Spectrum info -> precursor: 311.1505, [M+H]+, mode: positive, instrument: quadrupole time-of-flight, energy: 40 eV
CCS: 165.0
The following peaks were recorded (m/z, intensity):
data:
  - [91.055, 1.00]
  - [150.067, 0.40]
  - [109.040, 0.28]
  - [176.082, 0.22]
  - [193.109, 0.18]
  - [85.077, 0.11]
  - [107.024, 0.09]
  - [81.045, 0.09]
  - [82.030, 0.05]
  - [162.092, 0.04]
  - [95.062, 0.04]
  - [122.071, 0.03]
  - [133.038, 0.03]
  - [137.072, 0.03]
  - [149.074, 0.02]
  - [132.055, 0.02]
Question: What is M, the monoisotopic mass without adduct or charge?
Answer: 310.1430
Question: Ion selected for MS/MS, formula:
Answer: C17H19N4O2+
Question: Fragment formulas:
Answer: 193.109 C9H13N4O+, 176.082 C9H10N3O+, 150.067 C7H8N3O+, 109.040 C5H5N2O+, 107.024 C5H3N2O+, 91.055 C7H7+, 85.077 C4H9N2+, 81.045 C4H5N2+
Question: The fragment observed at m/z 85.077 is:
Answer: C4H9N2+
Question: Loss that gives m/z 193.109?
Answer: C8H6O
Question: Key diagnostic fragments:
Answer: 91.055 = benzyl/tropylium
Question: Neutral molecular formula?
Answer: C17H18N4O2
Question: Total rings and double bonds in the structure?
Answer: 11
Question: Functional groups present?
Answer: amide; benzene ring; piperazine
Question: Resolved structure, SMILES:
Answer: N1(C(=O)c2ccnnc2)CCN(C(=O)Cc2ccccc2)CC1
